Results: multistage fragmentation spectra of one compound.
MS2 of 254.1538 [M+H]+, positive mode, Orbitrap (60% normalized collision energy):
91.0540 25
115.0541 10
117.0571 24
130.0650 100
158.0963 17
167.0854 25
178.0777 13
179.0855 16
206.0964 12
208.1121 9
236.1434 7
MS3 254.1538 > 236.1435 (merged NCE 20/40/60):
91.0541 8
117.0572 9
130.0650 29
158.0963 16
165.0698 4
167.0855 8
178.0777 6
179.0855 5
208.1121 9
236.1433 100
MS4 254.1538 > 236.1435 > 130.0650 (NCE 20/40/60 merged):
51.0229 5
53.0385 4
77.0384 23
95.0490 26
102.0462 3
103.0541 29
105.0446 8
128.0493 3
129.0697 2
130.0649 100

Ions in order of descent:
C17H20NO+ -(H2O)-> C17H18N+ -(C8H10)-> C9H8N+
formula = C17H19NO
smiles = OC(c1ccccc1)(c1ccccc1)C1CCCN1
